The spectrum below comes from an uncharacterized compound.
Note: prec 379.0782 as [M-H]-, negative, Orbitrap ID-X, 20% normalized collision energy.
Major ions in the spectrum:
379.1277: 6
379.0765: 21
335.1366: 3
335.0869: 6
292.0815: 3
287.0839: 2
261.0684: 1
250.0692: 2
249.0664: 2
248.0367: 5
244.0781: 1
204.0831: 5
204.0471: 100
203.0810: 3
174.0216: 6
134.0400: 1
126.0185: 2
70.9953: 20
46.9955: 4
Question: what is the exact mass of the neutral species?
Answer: 380.0864
Question: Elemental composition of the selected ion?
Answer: C17H19N2O4S2-
Question: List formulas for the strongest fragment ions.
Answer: 335.0869 C16H19N2O2S2-, 174.0216 C6H8NO3S-, 70.9953 C3H3S-
Question: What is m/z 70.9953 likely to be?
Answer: C3H3S-
Question: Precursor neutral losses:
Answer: CO2 (carbon dioxide) to 335.0869
Question: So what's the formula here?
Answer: C17H20N2O4S2
Question: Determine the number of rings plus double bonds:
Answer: 9
Question: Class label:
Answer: Carboxylic acids and derivatives / Amino acids, peptides, and analogues
Question: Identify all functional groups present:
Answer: carboxylic acid; amide; methoxy; thioether; benzene ring; thiazole
Question: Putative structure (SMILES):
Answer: COc1cccc(-c2nc(C)c(C(=O)NC(CCSC)C(=O)O)s2)c1
